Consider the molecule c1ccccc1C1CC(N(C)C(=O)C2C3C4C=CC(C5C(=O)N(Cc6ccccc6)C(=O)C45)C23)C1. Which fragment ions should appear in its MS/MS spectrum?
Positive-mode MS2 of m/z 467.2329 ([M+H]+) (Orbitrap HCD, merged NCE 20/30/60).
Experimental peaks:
131.085[100%] <C10H11+>;91.054[89%] <C7H7+>;467.233[24%] <C30H31N2O3+>;129.070[16%] <C10H9+>;117.070[15%] <C9H9+>;116.062[13%] <C9H8+>;150.091[7%] <C9H12NO+>;145.065[7%] <C10H9O+>;115.054[6%] <C9H7+>;160.112[6%] <C11H14N+>;280.170[6%] <C19H22NO+>;162.128[5%] <C11H16N+>
